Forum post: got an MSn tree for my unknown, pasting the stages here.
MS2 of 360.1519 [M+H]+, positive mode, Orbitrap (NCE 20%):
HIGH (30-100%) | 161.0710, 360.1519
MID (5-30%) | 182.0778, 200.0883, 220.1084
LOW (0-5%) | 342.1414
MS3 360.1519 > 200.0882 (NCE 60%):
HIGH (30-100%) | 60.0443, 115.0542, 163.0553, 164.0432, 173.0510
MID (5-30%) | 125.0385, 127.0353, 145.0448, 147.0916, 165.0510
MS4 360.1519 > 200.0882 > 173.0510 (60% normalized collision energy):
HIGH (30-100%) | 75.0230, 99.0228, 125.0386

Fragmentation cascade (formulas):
C19H20F2N3O2+ -(C9H8N2O)-> C10H12F2NO+
Question: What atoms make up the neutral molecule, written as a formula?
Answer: C19H19F2N3O2
Question: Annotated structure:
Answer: O=C(Nc1ccc2c(n1)CCC2)N1CC(O)CC1c1ccc(F)c(F)c1
